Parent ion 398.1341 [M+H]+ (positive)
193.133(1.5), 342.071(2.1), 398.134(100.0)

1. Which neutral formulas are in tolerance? C16H23F3NO5P (+0.6 ppm), C18H21F2N3O3S (-0.9 ppm), C13H19N9O4S (-3.1 ppm), C19H22F2NO4P (+3.5 ppm); 70 CHNOPSFCl formulas within 5 ppm
2. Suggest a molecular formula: C18H21F2N3O3S
3. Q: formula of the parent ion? C18H22F2N3O3S+
4. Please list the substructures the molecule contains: lactam, sulfonamide, benzene ring, aryl fluoride
5. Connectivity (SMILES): CC(C)CN1CCn2cc(S(=O)(=O)NCc3ccc(F)cc3F)cc2C1=O
6. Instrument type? Orbitrap ID-X
7. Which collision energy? 20% (normalized)
